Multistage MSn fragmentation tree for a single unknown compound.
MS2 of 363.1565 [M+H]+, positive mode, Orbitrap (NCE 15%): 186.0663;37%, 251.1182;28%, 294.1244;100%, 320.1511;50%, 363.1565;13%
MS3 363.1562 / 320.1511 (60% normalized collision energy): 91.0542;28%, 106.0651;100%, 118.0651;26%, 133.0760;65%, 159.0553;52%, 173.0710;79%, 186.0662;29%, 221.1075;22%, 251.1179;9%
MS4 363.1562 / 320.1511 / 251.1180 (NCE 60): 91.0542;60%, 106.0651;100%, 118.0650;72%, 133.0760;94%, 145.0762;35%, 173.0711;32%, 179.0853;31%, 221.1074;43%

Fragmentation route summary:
C19H19N6O2+, minus CHNO gives C18H18N5O+, minus C2H3N3 gives C16H15N2O+
formula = C19H18N6O2
smiles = n1cncn1Cc1ccccc1C(=O)Nc1ccc2c(c1)CCN2C(N)=O
